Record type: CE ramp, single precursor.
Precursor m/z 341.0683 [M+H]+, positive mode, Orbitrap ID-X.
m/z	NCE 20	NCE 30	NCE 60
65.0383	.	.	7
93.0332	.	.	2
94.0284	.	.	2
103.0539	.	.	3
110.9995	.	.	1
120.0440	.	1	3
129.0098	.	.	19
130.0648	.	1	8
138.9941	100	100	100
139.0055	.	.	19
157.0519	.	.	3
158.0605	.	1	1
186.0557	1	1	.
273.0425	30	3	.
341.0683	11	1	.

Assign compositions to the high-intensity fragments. 273.0425 C14H10ClN2O2+, 138.9941 C7H4ClO+. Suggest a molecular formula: C18H13ClN2O3. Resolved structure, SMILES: O=C(c1cccc(Cl)c1)N1N=C(c2ccco2)CC1c1ccco1.
